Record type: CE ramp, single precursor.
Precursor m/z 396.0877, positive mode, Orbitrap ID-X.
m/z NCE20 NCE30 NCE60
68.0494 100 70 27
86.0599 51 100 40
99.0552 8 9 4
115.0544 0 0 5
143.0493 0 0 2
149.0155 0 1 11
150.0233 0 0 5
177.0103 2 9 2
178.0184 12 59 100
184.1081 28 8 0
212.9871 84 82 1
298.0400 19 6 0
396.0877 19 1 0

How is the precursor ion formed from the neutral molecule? [M+H]+. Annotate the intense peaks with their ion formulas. 298.0400 C14H14Cl2NO2+, 212.9871 C10H7Cl2O+, 184.1081 C8H14N3O2+, 149.0155 C9H6Cl+, 86.0599 C4H8NO+, 68.0494 C4H6N+. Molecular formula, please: C18H19Cl2N3O3. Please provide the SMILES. CCc1nnc(C2CC(O)CN2C(=O)C2CC2c2ccc(Cl)cc2Cl)o1.
